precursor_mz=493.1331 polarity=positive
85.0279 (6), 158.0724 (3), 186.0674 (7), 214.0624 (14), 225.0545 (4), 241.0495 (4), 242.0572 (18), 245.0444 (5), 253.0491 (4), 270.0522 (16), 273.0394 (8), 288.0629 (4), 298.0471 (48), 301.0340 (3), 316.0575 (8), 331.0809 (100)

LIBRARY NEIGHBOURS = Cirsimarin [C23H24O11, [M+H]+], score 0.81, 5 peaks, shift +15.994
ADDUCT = [M+H]+
FORMULA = C23H24O12
PRECURSOR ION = C23H25O12+
CLASS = Benzenoids > Anthracenes
GROUPS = ketone; phenol; alcohol; methoxy; glycoside; benzene ring
NAME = 3-(beta-D-Glucopyranosyloxy)-1,7-dihydroxy-2,8-dimethoxy-6-methyl-9,10-anthracenedione
SMILES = COc1c(OC2OC(CO)C(O)C(O)C2O)cc2c(c1O)C(=O)c1c(cc(C)c(O)c1OC)C2=O
MAIN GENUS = Senna
INSTRUMENT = Orbitrap ID-X, MSn scans merged into one pseudo-MS2
COLLISION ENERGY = stepped or merged NCE 15/20/40/60
